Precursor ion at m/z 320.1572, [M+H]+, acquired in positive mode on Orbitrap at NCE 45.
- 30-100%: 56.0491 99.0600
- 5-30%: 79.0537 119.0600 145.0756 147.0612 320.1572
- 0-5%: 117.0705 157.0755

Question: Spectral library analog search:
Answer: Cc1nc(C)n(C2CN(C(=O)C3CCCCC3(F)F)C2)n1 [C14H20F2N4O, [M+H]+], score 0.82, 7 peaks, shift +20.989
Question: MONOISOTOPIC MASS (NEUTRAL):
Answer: 319.1496
Question: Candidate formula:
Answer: C17H19F2N3O
Question: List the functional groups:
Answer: amide, benzene ring, imidazole
Question: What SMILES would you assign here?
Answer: O=C(C1CCC(F)(F)CC1)N1CC(n2cnc3ccccc32)C1
